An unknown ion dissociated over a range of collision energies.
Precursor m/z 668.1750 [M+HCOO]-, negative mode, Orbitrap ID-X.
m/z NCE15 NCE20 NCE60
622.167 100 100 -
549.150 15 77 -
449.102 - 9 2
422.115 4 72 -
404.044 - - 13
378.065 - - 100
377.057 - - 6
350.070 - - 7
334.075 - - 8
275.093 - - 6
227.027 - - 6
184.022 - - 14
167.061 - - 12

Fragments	622.167 C29H26F2N7O5S-
Formula	C29H27F2N7O5S
Smiles	CONC(=O)Nc1ccc(-c2sc3c(c2CN(C)C)c(=O)n(-c2ccc(OC)nn2)c(=O)n3Cc2c(F)cccc2F)cc1
Name	Relugolix
